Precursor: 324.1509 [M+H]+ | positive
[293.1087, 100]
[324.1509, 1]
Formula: C19H18FN3O
Neutral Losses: CH5N (methylamine) to 293.1087
Class: Organoheterocyclic compounds > Indoles and derivatives > Indoles
Groups: lactam, secondary amine, benzene ring, indole, aryl fluoride
Name: Rucaparib
Smiles: CNCc1ccc(-c2[nH]c3cc(F)cc4c3c2CCNC4=O)cc1
Instrument: Orbitrap ID-X
Collision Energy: 15% (normalized)
